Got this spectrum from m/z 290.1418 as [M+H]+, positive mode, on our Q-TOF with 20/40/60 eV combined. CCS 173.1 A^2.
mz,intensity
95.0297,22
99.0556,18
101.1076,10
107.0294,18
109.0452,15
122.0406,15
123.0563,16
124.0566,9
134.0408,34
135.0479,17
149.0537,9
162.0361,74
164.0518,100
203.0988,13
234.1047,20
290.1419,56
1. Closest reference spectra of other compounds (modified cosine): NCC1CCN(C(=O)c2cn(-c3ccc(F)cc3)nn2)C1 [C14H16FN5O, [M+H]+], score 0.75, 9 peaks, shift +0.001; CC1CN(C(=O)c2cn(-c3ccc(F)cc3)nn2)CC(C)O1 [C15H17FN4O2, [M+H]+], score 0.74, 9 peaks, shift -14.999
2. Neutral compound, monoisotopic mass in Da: 289.1339
3. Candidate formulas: C14H16FN5O (+2.2 ppm), C8H18F3N5O3 (-5.7 ppm), C15H25Cl2N (-6.5 ppm), C10H22ClF2N3O2 (-8.1 ppm), C9H19N7O2S (+8.4 ppm); 21 CHNOPSFCl formulas within 10 ppm
4. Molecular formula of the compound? C14H16FN5O
5. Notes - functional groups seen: amide; secondary amine; benzene ring; pyrrolidine; aryl fluoride
6. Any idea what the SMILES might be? CN(C(=O)c1cn(-c2ccc(F)cc2)nn1)C1CCNC1
